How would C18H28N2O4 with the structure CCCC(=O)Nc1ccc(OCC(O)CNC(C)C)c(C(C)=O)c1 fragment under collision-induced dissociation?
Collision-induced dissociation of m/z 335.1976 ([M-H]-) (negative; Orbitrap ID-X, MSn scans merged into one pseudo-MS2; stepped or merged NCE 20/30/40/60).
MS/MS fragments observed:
SMALL | 149.0477 [C8H7NO2-] / 220.0970 [C12H14NO3-]
MEDIUM | 59.0136 [C2H3O2-] / 78.0346 / 106.0296 / 133.0655 [C9H9O-] / 175.0759 [C11H11O2-] / 219.0890 [C12H13NO3-] / 335.1963 [C18H27N2O4-]
LARGE | 134.0244 / 176.0347 [C9H6NO3-]
